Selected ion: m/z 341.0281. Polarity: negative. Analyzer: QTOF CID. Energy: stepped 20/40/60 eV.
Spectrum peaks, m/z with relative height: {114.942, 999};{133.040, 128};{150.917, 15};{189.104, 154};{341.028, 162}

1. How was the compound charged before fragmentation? [M-H]-
2. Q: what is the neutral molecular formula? C15H16Cl2N2OS
3. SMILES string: CC(C)(C)Nc1ccccc1NC(=O)c1cc(Cl)sc1Cl
